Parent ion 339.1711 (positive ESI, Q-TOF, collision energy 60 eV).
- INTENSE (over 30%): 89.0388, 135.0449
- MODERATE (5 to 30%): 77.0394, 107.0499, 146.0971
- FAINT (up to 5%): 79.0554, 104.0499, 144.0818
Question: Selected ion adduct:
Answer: [M+H]+
Question: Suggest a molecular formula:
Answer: C20H22N2O3
Question: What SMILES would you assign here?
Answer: CN(C(=O)c1cccc(CO)c1)C1CCCN(c2ccccc2)C1=O
